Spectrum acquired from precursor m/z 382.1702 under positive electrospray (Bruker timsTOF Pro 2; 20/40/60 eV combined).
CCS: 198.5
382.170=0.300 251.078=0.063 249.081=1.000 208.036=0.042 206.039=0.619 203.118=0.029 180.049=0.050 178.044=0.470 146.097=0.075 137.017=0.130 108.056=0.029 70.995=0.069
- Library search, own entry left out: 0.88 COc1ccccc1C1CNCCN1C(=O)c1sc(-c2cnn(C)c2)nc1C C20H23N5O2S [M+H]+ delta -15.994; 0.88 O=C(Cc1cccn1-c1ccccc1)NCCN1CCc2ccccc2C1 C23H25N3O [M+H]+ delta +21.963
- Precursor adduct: [M+H]+
- Which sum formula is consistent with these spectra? C20H23N5OS
- Key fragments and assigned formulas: 249.081 C11H13N4OS+; 206.039 C9H8N3OS+; 178.044 C8H8N3S+
- Compound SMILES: Cc1nc(-c2cnn(C)c2)sc1C(=O)NCCN1c2ccccc2CC1C
